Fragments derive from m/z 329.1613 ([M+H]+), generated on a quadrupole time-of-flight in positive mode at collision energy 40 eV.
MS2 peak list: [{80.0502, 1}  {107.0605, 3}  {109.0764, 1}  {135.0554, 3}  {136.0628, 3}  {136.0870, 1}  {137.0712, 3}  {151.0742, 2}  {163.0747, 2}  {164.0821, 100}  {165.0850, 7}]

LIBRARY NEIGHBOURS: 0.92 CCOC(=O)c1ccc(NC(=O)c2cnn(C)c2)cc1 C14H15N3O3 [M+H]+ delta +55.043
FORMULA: C17H20N4O3
FRAGMENTS: 164.0821 C8H10N3O+, 137.0712 C7H9N2O+, 135.0554 C7H7N2O+, 107.0605 C6H7N2+
SMILES: CCOc1ccccc1NC(=O)CN1CCc2n[nH]c(=O)cc2C1
